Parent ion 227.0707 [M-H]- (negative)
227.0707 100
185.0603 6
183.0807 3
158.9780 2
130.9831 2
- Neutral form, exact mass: 228.0786
- Which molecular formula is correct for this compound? C14H12O3
- NP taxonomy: Shikimates and Phenylpropanoids > Stilbenoids > Monomeric stilbenes
- Best-matching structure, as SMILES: Oc1ccc(C=Cc2cc(O)cc(O)c2)cc1
- Identify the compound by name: resveratrol
- Organisms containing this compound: Vitis vinifera, Gnetum gnemon, Arachis hypogaea, Gnetum latifolium and 103 more
- MS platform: Orbitrap ID-X
- Which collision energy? NCE 20
